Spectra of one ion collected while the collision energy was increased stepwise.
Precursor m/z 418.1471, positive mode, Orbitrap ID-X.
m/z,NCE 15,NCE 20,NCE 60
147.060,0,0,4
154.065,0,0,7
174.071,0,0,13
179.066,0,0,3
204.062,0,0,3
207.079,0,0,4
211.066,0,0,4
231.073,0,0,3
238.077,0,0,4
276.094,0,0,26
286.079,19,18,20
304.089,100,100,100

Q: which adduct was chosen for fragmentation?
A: [M+H]+
Q: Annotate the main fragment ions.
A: 286.079 C15H10F2N3O+
Q: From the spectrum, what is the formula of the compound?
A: C23H17F2N5O
Q: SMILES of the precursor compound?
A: Cc1ccc(-c2cc(C(F)F)n3ncc(C(=O)n4c(C)nc5ccccc54)c3n2)cc1
